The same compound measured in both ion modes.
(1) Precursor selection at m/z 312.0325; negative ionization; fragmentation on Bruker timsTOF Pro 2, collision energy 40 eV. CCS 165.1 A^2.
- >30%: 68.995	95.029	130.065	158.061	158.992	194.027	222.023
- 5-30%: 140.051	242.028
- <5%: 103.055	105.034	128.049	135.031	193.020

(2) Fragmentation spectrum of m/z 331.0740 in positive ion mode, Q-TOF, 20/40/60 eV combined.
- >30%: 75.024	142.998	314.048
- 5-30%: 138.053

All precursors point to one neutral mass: 313.0398 from 312.0325 as [M-H]-; 313.0402 from 331.0740 as [M+NH4]+.
Formula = C11H11F4NO3S
Fragments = from the [M-H]- precursor, 242.028 C10H9FNO3S-, 222.023 C10H8NO3S-, 158.992 C6H4FO2S-, 95.029 C6H4F-, 68.995 CF3-
Smiles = O=S(=O)(NC1(C(F)(F)F)CCOC1)c1ccccc1F
